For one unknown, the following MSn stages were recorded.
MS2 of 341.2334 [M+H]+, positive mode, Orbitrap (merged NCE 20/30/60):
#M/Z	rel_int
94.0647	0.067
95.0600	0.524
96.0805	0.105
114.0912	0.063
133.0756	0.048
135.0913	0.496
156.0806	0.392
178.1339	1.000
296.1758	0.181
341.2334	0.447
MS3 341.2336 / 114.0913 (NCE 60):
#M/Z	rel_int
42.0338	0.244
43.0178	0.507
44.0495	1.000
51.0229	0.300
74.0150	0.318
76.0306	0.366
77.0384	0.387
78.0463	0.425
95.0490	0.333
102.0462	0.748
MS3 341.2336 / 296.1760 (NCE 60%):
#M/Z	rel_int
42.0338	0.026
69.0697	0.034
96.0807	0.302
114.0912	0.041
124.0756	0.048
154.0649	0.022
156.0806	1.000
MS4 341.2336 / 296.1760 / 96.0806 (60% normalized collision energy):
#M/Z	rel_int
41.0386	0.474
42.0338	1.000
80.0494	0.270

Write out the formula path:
C20H29N4O+, minus C14H17N3 gives C6H12NO+
C20H29N4O+, minus C2H7N gives C18H22N3O+, minus C12H12N2O gives C6H10N+
Formula: C20H28N4O
Smiles: CC(C)c1ccccc1NC(=O)CN1CCC(Cc2cnn(C)c2)C1
